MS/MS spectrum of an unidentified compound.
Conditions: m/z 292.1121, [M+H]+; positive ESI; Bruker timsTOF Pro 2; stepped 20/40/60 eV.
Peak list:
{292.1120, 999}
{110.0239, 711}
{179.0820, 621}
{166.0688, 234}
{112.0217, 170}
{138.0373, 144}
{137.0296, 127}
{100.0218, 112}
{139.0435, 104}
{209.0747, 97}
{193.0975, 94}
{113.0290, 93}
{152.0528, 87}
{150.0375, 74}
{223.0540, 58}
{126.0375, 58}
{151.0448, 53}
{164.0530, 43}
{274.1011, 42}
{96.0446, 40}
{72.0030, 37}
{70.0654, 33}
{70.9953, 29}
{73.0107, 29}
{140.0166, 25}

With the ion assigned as [M+H]+, the free molecule has mass 292.1121 - 1.0073 = 291.1048.
How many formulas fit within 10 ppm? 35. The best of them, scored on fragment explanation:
C11H18FN3O3S -1.6 ppm, 90%
C14H17N3O2S +2.3 ppm, 94%
C12H22NO3PS -3.4 ppm, 64%
C13H22ClNO2S -4.0 ppm, 61%
C11H21N3O2S2 -9.3 ppm, 61%
Given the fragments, C14H17N3O2S is the most plausible formula (+2.3 ppm; RDBE 8).
MS2 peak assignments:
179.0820 C9H11N2O2+, loss of C5H7NS
166.0688 C9H12NS+, loss of C5H6N2O2
138.0373 C7H8NS+, loss of C7H10N2O2
112.0217 C5H6NS+, loss of C9H12N2O2
110.0239 C5H4NO2+, loss of C9H14N2S
Suggested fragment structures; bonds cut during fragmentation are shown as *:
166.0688 *CCCCC(*)c1nc(C)cs1
138.0373 *CCC(*)c1nc(C)cs1
112.0217 *C(*)c1nc(C)cs1
110.0239 *C(=O)c1cc(C)on1
The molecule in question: 1-(5-methyl-1,2-oxazole-3-carbonyl)-2-(4-methyl-1,3-thiazol-2-yl)piperidine (C14H17N3O2S), SMILES Cc1csc(C2CCCCN2C(=O)c2cc(C)on2)n1.
